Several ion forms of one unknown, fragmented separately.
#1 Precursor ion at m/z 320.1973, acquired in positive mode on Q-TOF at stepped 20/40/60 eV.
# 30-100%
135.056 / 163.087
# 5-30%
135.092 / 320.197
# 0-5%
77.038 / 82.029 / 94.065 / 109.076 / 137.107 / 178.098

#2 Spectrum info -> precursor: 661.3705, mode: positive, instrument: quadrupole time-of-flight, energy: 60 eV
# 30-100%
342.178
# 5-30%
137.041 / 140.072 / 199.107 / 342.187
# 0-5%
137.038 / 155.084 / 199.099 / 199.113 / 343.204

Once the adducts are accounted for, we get 319.1900 from 320.1973 as [M+H]+; 319.1906 from 661.3705 as [2M+Na]+.
Formula: C17H25N3O3
Fragments: from the [M+H]+ precursor, 163.087 C9H11N2O+; 135.092 C8H11N2+; 135.056 C7H7N2O+; 109.076 C6H9N2+; 94.065 C6H8N+
Smiles: C1C(O)C2(CCOCC2)C1NC(=O)c1cn(C)nc1C1CCC1
